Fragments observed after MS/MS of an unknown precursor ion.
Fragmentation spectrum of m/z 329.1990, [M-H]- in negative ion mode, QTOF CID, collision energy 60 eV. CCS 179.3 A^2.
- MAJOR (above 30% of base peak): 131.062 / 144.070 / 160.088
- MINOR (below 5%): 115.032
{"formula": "C18H26N4O2", "name": "3-[(4-methyl-1H-1,3-benzodiazol-2-yl)methyl]-1-[3-(oxan-2-yl)propyl]urea", "smiles": "C1(CCCNC(=O)NCc2nc3c(C)cccc3[nH]2)CCCCO1"}
